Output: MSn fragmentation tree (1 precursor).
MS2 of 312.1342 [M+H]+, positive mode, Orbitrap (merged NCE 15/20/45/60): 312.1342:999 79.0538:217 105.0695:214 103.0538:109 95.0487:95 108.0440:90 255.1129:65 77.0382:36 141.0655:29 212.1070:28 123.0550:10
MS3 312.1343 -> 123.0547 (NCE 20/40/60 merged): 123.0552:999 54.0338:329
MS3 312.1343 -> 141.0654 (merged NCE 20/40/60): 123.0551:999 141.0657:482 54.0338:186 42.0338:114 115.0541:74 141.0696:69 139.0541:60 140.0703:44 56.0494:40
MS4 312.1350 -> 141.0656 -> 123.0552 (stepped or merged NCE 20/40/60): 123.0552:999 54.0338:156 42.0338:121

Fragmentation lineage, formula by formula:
C17H18N3O3+ -(C11H11NO2)-> C6H7N2O+
Formula: C17H17N3O3
Smiles: Cc1ccc(C)c(Oc2ccc(CN3C(=O)CNC3=O)cn2)c1
